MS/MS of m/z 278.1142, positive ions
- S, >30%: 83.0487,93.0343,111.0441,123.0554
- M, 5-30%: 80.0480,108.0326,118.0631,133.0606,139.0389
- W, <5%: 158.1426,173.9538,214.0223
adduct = [M+H]+
formula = C13H15N3O4
fragments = 123.0554 C6H7N2O+; 111.0441 C6H7O2+; 93.0343 C6H5O+
smiles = CCc1cc(C(=O)NCc2cc(C)c(C(=O)O)o2)n[nH]1
name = 5-{[(5-ethyl-1H-pyrazol-3-yl)formamido]methyl}-3-methylfuran-2-carboxylic acid
instrument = Bruker timsTOF Pro 2
collision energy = 60 eV
ccs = 162.6
